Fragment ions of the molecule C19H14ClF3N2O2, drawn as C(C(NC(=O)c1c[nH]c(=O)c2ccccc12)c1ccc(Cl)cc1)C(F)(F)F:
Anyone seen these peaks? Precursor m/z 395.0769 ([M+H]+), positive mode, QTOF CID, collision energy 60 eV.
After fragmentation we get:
128.050|100
143.006|69
172.040|57 <C10H6NO2+>
145.053|48
144.045|42
116.050|23 <C8H6N+>
89.038|22 <C7H5+>
